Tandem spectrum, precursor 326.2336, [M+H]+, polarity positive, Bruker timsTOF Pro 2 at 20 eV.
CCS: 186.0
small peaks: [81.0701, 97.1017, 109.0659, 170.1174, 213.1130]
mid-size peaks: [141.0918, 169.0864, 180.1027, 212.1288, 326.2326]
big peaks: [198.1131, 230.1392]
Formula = C18H31NO4
Smiles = COC(=O)C1CCC(C(=O)NCCOC2CCCCCC2)CC1
